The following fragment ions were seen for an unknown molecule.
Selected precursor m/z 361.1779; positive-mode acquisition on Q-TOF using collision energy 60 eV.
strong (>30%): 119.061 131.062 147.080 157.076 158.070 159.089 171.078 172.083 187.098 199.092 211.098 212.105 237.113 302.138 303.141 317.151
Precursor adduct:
[M+H]+
Molecular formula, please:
C20H20N6O
What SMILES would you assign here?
CC(=O)Nc1ccc(Nc2cc(C)nc3c4c(C)cc(C)nc4nn23)cc1
